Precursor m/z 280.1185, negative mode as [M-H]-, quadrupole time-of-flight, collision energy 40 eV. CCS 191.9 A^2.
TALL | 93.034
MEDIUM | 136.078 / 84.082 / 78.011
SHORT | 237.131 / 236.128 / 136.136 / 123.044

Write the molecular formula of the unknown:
C14H19NO5
Main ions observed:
136.078 C8H10NO-, 123.044 C7H7O2-, 93.034 C6H5O-, 84.082 C5H10N-, 78.011 C5H2O-
Please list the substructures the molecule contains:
carboxylic acid; amide; furan
Structure, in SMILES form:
CCc1oc(C(=O)N2CCOCCC2C)cc1C(=O)O
